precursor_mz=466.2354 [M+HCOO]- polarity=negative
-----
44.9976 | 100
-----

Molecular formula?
C25H31N3O3
Predicted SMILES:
CC(C)(C)OC(=O)N1CCC(C(CO)n2c(-c3ccccc3)nc3ccccc32)CC1
Instrument:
Orbitrap ID-X
Collision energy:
NCE 15
